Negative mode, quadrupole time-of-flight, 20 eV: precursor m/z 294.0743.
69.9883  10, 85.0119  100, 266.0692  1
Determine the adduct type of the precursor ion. [M-H]-. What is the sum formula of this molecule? C13H17N3OS2. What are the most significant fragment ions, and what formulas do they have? 85.0119 C4H5S-. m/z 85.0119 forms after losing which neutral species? C9H11N3OS. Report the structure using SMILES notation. CCc1nnsc1C(=O)NC(c1cccs1)C(C)C.
